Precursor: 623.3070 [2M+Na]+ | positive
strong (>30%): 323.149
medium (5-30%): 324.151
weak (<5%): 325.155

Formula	C16H20N4O2
Fragments	323.149 C16H20N4NaO2+
Instrument	Bruker timsTOF Pro 2
Collision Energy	20/40/60 eV combined
Ccs	268.3
